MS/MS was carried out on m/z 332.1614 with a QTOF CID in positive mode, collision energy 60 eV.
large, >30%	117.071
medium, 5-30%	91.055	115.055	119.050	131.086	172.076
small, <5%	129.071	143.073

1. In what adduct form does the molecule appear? [M+H]+
2. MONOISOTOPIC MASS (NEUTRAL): 331.1532
3. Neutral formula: C17H21N3O4
4. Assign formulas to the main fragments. 172.076 C11H10NO+; 91.055 C7H7+
5. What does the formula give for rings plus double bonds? 9
6. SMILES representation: COCC(NC(=O)CCc1ncc(-c2ccc(C)cc2)o1)C(N)=O
